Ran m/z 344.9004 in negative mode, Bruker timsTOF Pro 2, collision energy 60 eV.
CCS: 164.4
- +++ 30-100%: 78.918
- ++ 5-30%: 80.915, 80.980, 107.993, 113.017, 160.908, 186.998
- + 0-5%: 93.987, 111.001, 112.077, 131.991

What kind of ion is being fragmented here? [M-H]-
Assigned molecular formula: C10H7BrN2O3S2
Substructure-indicative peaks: 78.918 = bromide
Enter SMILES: O=C(O)c1csc(CNC(=O)c2ccc(Br)s2)n1
